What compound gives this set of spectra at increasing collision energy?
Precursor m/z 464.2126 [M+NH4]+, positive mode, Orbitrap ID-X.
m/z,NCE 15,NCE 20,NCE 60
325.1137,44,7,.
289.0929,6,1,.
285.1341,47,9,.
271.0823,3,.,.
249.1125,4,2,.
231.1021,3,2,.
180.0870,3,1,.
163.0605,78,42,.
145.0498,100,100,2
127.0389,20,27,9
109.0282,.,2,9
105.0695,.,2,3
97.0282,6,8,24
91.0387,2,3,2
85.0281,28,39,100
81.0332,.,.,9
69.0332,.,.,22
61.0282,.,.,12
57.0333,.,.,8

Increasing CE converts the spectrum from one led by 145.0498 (C6H9O4+) to one led by 85.0281 (C4H5O2+).
Formula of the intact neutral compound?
C20H30O11
What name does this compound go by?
Phenethyl sophoroside
Structure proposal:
OCC1OC(OC2C(OCCc3ccccc3)OC(CO)C(O)C2O)C(O)C(O)C1O
